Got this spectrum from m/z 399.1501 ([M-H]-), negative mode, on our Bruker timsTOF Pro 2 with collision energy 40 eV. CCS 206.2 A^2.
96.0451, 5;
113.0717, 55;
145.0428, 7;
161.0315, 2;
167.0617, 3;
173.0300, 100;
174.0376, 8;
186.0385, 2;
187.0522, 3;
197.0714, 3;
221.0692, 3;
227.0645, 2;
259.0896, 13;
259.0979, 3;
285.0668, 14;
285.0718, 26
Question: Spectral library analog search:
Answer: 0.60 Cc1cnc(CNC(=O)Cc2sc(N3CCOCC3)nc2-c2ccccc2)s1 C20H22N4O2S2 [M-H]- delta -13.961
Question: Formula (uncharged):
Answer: C20H24N4O3S
Question: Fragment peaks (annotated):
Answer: 285.0718 C15H13N2O2S-; 259.0896 C14H15N2OS-; 174.0376 C10H8NS-; 113.0717 C5H9N2O-; 96.0451 C5H6NO-
Question: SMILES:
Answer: NC(=O)C1CCCN1C(=O)Cc1sc(N2CCOCC2)nc1-c1ccccc1
